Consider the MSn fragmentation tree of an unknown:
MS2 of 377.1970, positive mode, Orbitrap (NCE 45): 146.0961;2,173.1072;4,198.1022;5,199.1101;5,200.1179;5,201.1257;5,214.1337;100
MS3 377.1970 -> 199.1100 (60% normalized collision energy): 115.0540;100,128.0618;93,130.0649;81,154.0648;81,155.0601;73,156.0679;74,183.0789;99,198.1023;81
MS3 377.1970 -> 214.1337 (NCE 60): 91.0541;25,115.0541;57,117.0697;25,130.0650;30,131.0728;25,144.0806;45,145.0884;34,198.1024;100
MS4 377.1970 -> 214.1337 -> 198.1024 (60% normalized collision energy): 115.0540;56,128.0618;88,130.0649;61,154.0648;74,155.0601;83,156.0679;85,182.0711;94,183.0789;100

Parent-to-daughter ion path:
C22H25N4O2+ -(C10H12NO2)-> C12H13N3+
C22H25N4O2+ -(C9H9NO2)-> C13H16N3+ -(CH4)-> C12H12N3+
Question: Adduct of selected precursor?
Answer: [M+H]+
Question: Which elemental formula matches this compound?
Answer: C22H24N4O2
Question: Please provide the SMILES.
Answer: CC(=O)c1cccc(NC(=O)Cn2cc(-c3ccc(C)cc3)c(N(C)C)n2)c1
